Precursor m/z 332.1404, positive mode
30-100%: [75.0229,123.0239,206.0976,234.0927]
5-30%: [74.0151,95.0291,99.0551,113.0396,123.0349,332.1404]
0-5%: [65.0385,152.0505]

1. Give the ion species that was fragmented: [M+H]+
2. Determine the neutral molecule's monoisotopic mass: 331.1332
3. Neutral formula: C17H18FN3O3
4. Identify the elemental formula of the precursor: C17H19FN3O3+
5. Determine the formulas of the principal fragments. 234.0927 C13H13FNO2+, 206.0976 C12H13FNO+, 152.0505 C8H7FNO+, 123.0239 C7H4FO+, 99.0551 C4H7N2O+, 95.0291 C6H4F+, 75.0229 C6H3+
6. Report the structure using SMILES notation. Cc1cc(NC(=O)C2CCN(C(=O)c3ccccc3F)CC2)no1
7. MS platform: Orbitrap ID-X, MSn scans merged into one pseudo-MS2
8. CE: NCE 20/30/40/60 merged
